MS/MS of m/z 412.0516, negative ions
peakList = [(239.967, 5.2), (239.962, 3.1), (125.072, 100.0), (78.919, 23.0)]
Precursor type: [M+HCOO]-. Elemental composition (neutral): C15H18BrN3O3. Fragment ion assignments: 239.967 C9H7BrNO2-; 125.072 C6H9N2O-; 78.919 Br-. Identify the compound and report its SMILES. c1(Br)ccc(OC)c(CNC(=O)N2CC(=O)N(C3CC3)C2)c1. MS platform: Bruker timsTOF Pro 2. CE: 40 eV. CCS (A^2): 189.1.
